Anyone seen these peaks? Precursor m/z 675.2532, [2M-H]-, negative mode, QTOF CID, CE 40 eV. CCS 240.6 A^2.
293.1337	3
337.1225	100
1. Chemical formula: C16H22N2O4S
2. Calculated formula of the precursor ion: C32H43N4O8S2-
3. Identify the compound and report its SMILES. C1CC1(CC(=O)O)CN1CCN(S(=O)(=O)c2ccccc2)CC1
4. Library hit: 2-(1-{[4-(benzenesulfonyl)piperazin-1-yl]methyl}cyclopropyl)acetic acid
